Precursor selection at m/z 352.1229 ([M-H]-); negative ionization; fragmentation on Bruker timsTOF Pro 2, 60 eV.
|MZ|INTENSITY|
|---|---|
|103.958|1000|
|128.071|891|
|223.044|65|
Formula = C17H23NO5S
Fragments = 223.044 C11H11O3S-; 128.071 C6H10NO2-; 103.958 C2O3S-
Smiles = O=C(O)C1CCCCN1C(=O)CS(=O)(=O)CCCc1ccccc1
